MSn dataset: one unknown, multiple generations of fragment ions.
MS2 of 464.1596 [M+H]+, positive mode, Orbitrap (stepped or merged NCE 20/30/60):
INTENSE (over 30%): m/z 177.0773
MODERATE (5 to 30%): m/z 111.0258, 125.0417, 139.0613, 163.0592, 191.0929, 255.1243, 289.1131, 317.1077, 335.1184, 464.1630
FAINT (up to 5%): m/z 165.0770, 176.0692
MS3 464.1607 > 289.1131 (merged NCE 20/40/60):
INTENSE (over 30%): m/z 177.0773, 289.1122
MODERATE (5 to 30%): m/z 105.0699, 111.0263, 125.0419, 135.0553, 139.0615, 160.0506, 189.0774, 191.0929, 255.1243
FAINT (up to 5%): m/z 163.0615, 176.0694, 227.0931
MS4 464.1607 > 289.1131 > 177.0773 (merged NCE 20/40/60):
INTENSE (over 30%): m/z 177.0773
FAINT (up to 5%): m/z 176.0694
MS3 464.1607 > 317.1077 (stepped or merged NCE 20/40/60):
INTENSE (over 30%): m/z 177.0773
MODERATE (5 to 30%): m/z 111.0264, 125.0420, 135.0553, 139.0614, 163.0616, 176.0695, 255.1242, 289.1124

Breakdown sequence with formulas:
C20H26N5O6S+ -(C5H9NO4)-> C15H17N4O2S+
- Deduce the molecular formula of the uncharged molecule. C20H25N5O6S
- Structure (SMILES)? Cc1cc(C(=O)NC(CCC(=O)O)C(=O)O)sc1CCC1CNc2[nH]c(N)nc(=O)c2C1
- Name: Pelitrexol
